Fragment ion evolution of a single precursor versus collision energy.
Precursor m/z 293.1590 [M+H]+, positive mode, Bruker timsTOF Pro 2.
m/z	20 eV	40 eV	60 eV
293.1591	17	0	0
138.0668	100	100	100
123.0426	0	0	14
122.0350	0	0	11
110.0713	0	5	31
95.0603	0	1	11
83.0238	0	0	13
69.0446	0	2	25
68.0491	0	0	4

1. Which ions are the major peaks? 138.0668 C6H8N3O+, 123.0426 C5H6F3+, 122.0350 C5H4N3O+, 110.0713 C5H8N3+, 95.0603 C5H7N2+
2. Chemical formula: C12H19F3N4O
3. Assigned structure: CCCCN(CC(F)(F)F)C(=O)Nc1cc(C)nn1C
4. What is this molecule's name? 3-butyl-1-(1,3-dimethyl-1H-pyrazol-5-yl)-3-(2,2,2-trifluoroethyl)urea
